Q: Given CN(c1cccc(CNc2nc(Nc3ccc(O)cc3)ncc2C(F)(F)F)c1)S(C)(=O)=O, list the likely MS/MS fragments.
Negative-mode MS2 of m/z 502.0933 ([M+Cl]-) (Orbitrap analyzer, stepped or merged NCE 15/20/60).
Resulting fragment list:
mz: [133.0400,326.1023,327.1100,346.1095,466.1147]
height: [499,899,443,414,999]
ion: [null,null,null,null,"C20H19F3N5O3S-"]
